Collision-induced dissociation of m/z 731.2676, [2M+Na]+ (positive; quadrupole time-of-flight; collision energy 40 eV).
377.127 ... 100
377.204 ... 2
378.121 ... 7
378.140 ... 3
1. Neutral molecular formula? C20H19FN2O3
2. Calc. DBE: 12
